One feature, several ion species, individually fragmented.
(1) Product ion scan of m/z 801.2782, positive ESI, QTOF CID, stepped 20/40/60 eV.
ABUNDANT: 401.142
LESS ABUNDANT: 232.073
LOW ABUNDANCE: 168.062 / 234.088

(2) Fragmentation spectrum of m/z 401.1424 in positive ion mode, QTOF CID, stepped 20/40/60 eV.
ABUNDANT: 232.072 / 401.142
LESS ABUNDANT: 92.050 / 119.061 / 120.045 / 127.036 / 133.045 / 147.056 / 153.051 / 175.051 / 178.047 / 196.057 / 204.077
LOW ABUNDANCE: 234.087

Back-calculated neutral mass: 400.1355 from 801.2782 as [2M+H]+; 400.1351 from 401.1424 as [M+H]+.
Q: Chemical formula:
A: C20H18F2N4O3
Q: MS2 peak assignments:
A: from the [2M+H]+ precursor, 401.142 C20H19F2N4O3+, 234.088 C11H12N3O3+
Q: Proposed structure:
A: Cc1c(C(=O)N2CCc3c(F)ccc(F)c3C2)cnc2c1c(=O)n(C)c(=O)n2C
